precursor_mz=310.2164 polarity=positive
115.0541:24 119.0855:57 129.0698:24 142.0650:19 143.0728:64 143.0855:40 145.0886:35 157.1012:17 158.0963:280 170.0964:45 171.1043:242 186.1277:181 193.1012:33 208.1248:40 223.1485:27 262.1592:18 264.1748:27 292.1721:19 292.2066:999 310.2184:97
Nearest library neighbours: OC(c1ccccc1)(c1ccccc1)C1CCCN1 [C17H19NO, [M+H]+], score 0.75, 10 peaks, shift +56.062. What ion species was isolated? [M+H]+. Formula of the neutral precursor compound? C21H27NO. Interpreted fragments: 292.2066 C21H26N+, 186.1277 C13H16N+, 171.1043 C12H13N+, 158.0963 C11H12N+, 143.0728 C10H9N+. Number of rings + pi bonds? 9. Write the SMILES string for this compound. Cc1cc(C)cc(C(O)(c2cc(C)cc(C)c2)C2CCCN2)c1. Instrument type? Orbitrap ID-X, MSn scans merged into one pseudo-MS2. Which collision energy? merged NCE 15/20/30/40/60.
